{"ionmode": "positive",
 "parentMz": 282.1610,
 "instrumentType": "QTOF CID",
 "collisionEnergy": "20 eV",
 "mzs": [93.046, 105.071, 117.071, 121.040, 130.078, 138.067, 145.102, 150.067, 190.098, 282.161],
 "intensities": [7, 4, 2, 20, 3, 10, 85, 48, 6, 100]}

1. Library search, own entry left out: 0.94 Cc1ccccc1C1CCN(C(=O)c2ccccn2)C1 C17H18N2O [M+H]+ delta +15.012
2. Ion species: [M+H]+
3. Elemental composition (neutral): C17H19N3O
4. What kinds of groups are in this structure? amide; benzene ring; pyrrolidine
5. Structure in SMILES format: Cc1cnc(C(=O)N2CCC(c3ccccc3C)C2)cn1
